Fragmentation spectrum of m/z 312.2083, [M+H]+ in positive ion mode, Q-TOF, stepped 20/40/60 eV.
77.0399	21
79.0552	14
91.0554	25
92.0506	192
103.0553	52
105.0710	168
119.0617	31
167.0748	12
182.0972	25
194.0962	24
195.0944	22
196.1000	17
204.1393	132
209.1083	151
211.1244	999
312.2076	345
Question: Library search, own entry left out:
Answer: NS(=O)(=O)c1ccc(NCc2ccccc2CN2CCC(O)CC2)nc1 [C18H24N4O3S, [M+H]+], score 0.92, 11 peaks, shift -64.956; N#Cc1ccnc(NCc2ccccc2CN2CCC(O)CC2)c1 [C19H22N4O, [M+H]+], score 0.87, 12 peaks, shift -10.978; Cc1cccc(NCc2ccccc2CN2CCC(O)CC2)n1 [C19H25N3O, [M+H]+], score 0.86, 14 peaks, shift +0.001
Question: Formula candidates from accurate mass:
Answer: C16H26FN3O2 (+0.4 ppm), C19H25N3O (+4.1 ppm), C16H29N3OS (-6.8 ppm); 14 CHNOPSFCl formulas within 10 ppm
Question: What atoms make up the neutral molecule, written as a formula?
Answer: C19H25N3O
Question: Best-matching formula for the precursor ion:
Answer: C19H26N3O+
Question: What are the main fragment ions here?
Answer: 211.1244 C14H15N2+, 209.1083 C14H13N2+, 204.1393 C13H18NO+, 119.0617 C7H7N2+, 105.0710 C8H9+, 103.0553 C8H7+, 92.0506 C6H6N+
Question: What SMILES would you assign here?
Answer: Cc1ccnc(NCc2ccccc2CN2CCCC2CO)c1
